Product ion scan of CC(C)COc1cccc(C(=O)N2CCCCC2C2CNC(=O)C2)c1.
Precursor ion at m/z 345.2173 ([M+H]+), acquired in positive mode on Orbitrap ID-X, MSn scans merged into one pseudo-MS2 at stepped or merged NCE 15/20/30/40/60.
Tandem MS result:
         peak_mz    INTENSITY (%)
---------------------------------
         57.0699                6
         65.0385               56
         93.0335                4
        111.0440               43
        121.0284               68
        121.0394                9
        177.0911              100
        275.1428                2
        327.2069                4
        345.2176               20
